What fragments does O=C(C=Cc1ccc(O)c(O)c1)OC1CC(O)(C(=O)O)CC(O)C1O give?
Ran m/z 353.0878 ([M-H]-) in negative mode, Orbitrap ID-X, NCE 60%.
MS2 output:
135.045 100 C8H7O2-
191.056 38 C7H11O6-
85.029 21 C4H5O2-
93.034 18 C6H5O-
134.037 15 C8H6O2-
111.045 5 C6H7O2-
173.045 5 C7H9O5-
127.040 5 C6H7O3-
59.013 5 C2H3O2-
179.035 4 C9H7O4-
107.050 4 C7H7O-
87.008 4 C3H3O3-
